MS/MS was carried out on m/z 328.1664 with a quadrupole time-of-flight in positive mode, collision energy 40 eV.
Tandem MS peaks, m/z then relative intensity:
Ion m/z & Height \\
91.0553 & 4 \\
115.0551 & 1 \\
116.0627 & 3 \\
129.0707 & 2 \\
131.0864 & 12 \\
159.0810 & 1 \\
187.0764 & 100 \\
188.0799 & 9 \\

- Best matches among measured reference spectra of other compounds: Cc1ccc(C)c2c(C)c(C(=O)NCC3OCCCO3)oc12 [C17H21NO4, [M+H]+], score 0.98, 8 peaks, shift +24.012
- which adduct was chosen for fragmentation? [M+H]+
- Exact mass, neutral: 327.1583
- MolecularFormula: C18H21N3O3
- Elemental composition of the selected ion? C18H22N3O3+
- Main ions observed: 187.0764 C12H11O2+, 131.0864 C10H11+, 116.0627 C9H8+
- Functional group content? amide, benzene ring, furan
- 2D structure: Cc1noc(C(C)(C)NC(=O)c2oc3c(C)ccc(C)c3c2C)n1
